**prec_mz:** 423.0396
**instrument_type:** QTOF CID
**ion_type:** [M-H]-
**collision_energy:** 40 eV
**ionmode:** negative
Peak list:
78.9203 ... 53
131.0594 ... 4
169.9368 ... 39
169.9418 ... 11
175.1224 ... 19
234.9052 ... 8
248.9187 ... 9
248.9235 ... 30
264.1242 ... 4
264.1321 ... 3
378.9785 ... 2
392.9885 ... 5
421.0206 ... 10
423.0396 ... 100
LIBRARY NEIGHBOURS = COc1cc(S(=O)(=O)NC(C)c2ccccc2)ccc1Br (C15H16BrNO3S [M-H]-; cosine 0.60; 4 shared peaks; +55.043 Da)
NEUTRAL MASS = 424.0456
FORMULA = C18H21BrN2O3S
PRECURSOR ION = C18H20BrN2O3S-
NAME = 3-bromo-5-methoxy-N-(2-propyl-2,3-dihydro-1H-isoindol-4-yl)benzene-1-sulfonamide
SMILES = c1c(Br)cc(S(=O)(=O)Nc2cccc3c2CN(CCC)C3)cc1OC
